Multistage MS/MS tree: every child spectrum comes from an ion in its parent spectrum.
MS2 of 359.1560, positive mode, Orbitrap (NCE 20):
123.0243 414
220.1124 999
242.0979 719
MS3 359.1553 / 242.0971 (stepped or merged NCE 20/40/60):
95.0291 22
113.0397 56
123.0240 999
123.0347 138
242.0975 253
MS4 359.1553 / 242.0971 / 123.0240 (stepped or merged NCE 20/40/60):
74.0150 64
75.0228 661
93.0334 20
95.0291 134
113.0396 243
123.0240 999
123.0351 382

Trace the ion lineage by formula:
C23H20FN2O+, minus C8H7N gives C15H13FNO+, minus C8H9N gives C7H4FO+
Question: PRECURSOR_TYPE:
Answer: [M+H]+
Question: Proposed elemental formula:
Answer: C23H19FN2O
Question: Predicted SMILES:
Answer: O=C(NCC(c1ccccc1)c1c[nH]c2ccccc12)c1ccccc1F
Question: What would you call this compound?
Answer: 2-fluoro-N-[2-(1H-indol-3-yl)-2-phenylethyl]benzamide
